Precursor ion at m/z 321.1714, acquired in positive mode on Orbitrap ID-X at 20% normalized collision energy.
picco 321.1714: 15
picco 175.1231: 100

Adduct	[M+H]+
Neutral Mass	320.1637
Formula	C19H20N4O
Fragments	175.1231 C11H15N2+
Smiles	c1ccc(-c2nnc(CN3CCN(c4ccccc4)CC3)o2)cc1
